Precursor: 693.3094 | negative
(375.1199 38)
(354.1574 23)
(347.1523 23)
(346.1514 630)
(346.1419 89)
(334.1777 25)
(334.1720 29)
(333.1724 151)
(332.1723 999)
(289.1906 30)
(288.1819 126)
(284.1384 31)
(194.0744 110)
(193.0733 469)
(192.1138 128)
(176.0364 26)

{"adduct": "[2M-H]-", "neutral_mass": "347.1569", "formula": "C14H20F3N5O2", "fragments": "193.0733 C8H9N4O2-", "smiles": "O=C(NCc1nnc(C2CCCO2)[nH]1)N1CCCC(C(F)(F)F)C1", "instrument": "Bruker timsTOF Pro 2", "collision_energy": "stepped 20/40/60 eV", "ccs": "248.7"}
